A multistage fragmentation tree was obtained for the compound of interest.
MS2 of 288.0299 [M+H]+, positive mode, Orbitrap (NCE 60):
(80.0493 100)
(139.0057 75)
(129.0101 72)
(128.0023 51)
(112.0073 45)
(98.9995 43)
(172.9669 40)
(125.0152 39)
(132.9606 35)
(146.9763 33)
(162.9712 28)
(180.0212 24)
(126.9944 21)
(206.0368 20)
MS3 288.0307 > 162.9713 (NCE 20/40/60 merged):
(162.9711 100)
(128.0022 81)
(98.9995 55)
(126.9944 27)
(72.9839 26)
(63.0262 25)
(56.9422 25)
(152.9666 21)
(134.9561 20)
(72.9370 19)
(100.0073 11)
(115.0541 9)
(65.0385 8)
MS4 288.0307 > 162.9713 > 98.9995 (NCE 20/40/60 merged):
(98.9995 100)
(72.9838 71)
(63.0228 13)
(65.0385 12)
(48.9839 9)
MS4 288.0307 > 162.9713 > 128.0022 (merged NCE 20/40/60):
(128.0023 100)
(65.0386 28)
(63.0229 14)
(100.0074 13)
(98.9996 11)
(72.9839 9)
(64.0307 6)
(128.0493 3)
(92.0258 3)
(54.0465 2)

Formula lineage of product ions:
C11H12Cl2N3O2+ -(C5H7N3O)-> C6H5Cl2O+ -(CHClO)-> C5H4Cl+
C11H12Cl2N3O2+ -(C5H7N3O)-> C6H5Cl2O+ -(Cl)-> C6H5ClO+
formula	C11H11Cl2N3O2
smiles	OCc1cn(CCOc2c(Cl)cccc2Cl)nn1
